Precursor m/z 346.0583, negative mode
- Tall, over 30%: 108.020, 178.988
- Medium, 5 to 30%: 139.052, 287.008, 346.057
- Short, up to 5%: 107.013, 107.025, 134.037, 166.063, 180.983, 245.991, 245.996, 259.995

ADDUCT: [M-H]-
FORMULA: C14H13ClF3N3O2
PRECURSOR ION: C14H12ClF3N3O2-
FRAGMENTS: 178.988 C7H3ClF3-, 139.052 C6H7N2O2-, 108.020 C4H2N3O-
RDBE: 8
SMILES: C(COC)n1cc(NC(=O)c2cc(Cl)cc(C(F)(F)F)c2)cn1
INSTRUMENT: Bruker timsTOF Pro 2
COLLISION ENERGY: 40 eV
CCS: 179.8
